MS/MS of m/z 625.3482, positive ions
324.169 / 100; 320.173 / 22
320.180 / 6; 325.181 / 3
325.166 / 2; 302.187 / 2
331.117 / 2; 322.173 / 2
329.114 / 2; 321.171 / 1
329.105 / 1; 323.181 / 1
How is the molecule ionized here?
[2M+Na]+
From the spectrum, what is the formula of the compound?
C17H23N3O2
Assign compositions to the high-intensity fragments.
324.169 C17H23N3NaO2+
Instrument:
Bruker timsTOF Pro 2
CE:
40 eV
Collision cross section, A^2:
240.1
